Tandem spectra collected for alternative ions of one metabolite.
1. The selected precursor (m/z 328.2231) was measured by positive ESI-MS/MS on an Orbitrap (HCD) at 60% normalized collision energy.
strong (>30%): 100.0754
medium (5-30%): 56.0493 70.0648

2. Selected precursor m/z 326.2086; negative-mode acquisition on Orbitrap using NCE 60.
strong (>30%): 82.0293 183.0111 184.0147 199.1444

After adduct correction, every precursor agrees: 327.2158 from 328.2231 as [M+H]+; 327.2159 from 326.2086 as [M-H]-.
Formula	C16H29N3O4
Fragments	from the [M+H]+ precursor, 100.0754 C5H10NO+, 70.0648 C4H8N+, 56.0493 C3H6N+
Smiles	O=C(CN1CCOCC1)N1CCN(C(CC(C)C)C(=O)O)CC1
